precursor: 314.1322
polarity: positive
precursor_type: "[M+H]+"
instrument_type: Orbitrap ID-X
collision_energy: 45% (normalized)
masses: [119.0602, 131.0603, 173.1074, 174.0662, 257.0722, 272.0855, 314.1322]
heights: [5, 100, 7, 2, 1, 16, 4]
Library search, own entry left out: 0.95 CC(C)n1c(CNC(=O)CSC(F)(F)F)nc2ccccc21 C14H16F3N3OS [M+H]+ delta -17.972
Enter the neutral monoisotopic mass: 313.1249
Possible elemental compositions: C11H18F3N3O4 (-0.1 ppm), C17H19N3OS (+0.1 ppm), C14H20FN3O2S (-3.5 ppm), C11H22Cl2FN5 (+4.1 ppm), C12H19F4N3S (+4.3 ppm); 13 CHNOPSFCl formulas within 5 ppm
Give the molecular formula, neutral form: C17H19N3OS
What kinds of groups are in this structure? amide; benzene ring; thiophene; imidazole
Which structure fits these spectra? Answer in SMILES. CC(C)n1cnc2cc(CNC(=O)Cc3ccsc3)ccc21
Compound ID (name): N-{[1-(PROPAN-2-YL)-1H-1,3-BENZODIAZOL-5-YL]METHYL}-2-(THIOPHEN-3-YL)ACETAMIDE
